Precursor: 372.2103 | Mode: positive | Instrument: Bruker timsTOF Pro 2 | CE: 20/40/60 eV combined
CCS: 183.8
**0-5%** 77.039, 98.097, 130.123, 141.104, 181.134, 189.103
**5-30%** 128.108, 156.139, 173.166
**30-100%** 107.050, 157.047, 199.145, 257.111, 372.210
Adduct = [M+H]+
Neutral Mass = 371.2020
Precursor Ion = C18H28F2N3O3+
Formula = C18H27F2N3O3
Rdbe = 6
Groups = tertiary amine, urea, benzene ring, morpholine
Smiles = CC1CN(CCCNC(=O)NCc2ccc(OC(F)F)cc2)CC(C)O1
